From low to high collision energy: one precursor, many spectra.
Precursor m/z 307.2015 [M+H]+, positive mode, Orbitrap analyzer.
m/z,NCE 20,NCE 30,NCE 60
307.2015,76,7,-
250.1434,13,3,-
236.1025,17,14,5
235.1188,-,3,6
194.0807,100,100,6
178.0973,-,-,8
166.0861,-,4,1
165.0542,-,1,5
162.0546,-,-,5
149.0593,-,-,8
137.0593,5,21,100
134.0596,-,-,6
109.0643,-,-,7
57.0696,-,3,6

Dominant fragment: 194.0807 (C10H12NO3+) at low energy, 137.0593 (C8H9O2+) at high energy.
Which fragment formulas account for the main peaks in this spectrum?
250.1434 C14H20NO3+, 194.0807 C10H12NO3+, 137.0593 C8H9O2+
What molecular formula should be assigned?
C17H26N2O3
Which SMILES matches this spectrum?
CC(C)(C)NC(=O)COc1c(CNC2CC2)cccc1OC
Record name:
N-tert-butyl-2-{2-[(cyclopropylamino)methyl]-6-methoxyphenoxy}acetamide
